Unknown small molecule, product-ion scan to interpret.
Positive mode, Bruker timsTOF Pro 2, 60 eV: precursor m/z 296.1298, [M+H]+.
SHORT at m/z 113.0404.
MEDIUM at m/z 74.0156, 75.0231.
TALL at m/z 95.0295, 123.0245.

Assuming [M+H]+, what neutral mass results? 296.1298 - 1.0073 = 295.1225 Da.
Even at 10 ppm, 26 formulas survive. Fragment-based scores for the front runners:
C15H18FNO4 +1.8 ppm, 100%
C16H14FN5 -2.7 ppm, 100%
C13H15F2N5O -6.6 ppm, 100%
C15H19ClFN3 -8.9 ppm, 100%
Peak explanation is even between C15H18FNO4 and C16H14FN5. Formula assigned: C15H18FNO4 (+1.8 ppm, RDBE 7).
Peak-by-peak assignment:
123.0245 C7H4FO+, loss of C8H15NO3
95.0295 C6H4F+, loss of C9H15NO4
75.0231 C6H3+, loss of C9H16FNO4
74.0156 C6H2+, loss of C9H17FNO4
Conclusion: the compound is O1CCCC1CN(CCC(=O)O)C(=O)c1cccc(F)c1, formula C15H18FNO4.
